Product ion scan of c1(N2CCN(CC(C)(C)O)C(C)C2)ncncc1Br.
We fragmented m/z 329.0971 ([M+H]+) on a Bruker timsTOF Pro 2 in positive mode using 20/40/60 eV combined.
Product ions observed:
above 30% of base peak: 199.9819 [C6H7BrN3+], 240.0135 [C9H11BrN3+], 311.0870 [C13H20BrN4+], 329.0975 [C13H22BrN4O+]. 5-30%: 146.0716 [C8H8N3+], 156.9399 [C4H2BrN2+], 160.0874 [C9H10N3+], 213.9973 [C7H9BrN3+].
